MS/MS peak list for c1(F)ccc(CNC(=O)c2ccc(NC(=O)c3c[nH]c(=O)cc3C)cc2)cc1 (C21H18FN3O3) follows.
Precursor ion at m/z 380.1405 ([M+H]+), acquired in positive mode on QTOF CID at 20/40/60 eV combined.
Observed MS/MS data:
big peaks (> 30 %) at m/z 109.0454 [C7H6F+]	120.0451	255.0777 [C14H11N2O3+].
mid-size peaks (5–30 %) at m/z 83.0298	136.0399	380.1422 [C21H19FN3O3+].
small peaks (≤ 5 %) at m/z 92.0502.
CCS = 203.0
